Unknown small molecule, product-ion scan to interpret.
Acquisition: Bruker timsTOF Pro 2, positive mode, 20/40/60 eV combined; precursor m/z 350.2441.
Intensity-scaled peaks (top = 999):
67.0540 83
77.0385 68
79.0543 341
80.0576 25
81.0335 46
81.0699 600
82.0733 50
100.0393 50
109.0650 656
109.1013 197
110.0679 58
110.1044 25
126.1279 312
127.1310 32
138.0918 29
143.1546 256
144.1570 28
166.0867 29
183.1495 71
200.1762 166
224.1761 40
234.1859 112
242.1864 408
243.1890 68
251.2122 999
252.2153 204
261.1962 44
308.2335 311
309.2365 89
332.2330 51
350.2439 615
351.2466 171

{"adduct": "[M+H]+", "formula": "C19H31N3O3", "rdbe": "6", "smiles": "CC(=O)NCC(=O)NCC1CCC(CNC(=O)C2CC23CCC3)CC1"}
